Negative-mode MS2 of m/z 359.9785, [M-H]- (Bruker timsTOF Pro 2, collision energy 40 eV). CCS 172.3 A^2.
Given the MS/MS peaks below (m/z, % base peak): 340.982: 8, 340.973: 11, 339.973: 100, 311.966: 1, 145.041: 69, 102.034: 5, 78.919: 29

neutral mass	360.9862
neutral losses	FH (hydrogen fluoride) to 339.973
diagnostic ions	78.919 = bromide
formula	C15H9BrFN3O2
smiles	O=C(Nc1ccc(Br)cc1F)c1n[nH]c(=O)c2ccccc12
name	N-(4-bromo-2-fluorophenyl)-4-oxo-3,4-dihydrophthalazine-1-carboxamide
